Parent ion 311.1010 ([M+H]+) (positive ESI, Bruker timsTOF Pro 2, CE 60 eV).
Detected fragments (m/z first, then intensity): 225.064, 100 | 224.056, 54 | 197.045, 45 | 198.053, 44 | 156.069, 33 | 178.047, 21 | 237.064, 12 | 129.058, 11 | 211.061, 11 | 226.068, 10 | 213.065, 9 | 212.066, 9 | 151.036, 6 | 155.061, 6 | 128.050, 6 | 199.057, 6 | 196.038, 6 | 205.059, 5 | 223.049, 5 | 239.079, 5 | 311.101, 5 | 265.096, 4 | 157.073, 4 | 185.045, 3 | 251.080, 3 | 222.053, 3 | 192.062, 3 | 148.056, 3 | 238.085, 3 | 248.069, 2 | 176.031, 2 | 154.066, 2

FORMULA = C15H13F3N2O2
SMILES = O=C(O)C1CCN(c2ccnc3cc(C(F)(F)F)ccc23)C1
